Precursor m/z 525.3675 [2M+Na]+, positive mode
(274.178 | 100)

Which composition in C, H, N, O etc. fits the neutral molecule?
C15H25NO2
RDBE:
4
Which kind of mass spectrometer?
Bruker timsTOF Pro 2
CE:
40 eV
CCS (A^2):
235.0
